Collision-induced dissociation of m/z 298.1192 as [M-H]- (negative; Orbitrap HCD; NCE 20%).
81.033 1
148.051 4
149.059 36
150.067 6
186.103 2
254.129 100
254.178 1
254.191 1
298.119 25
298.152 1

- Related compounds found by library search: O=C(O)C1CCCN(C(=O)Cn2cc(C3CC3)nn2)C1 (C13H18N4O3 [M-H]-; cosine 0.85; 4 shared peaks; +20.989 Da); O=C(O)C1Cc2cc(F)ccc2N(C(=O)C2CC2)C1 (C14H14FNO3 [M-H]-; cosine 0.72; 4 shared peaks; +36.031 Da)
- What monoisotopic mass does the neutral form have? 299.1270
- Formulas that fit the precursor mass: C16H17N3O3 (-1.7 ppm), C10H18N7O2P (+1.7 ppm), C11H17F4N3O2 (+2.6 ppm), C9H23ClN5O2P (-4.4 ppm), C11H20F3N3OS (-4.8 ppm); 16 CHNOPSFCl formulas within 5 ppm
- Which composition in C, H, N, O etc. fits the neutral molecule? C16H17N3O3
- SMILES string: CC(c1ccccc1)n1ccc(NC(=O)C2(C(=O)O)CC2)n1
